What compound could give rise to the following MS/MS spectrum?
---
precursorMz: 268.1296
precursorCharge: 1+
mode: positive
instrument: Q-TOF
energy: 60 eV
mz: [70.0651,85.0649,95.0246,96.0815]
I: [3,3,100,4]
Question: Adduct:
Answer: [M+H]+
Question: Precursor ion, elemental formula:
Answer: C12H18N3O4+
Question: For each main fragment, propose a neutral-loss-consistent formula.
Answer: 96.0815 C6H10N+, 95.0246 C4H3N2O+
Question: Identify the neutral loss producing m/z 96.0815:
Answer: C6H8N2O4
Question: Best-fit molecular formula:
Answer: C12H17N3O4
Question: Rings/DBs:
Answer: 6
Question: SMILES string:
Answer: O=C(O)CCN(CC1CCCO1)C(=O)c1cn[nH]c1
Question: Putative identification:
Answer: 3-{N-[(oxolan-2-yl)methyl]-1-(1H-pyrazol-4-yl)formamido}propanoic acid
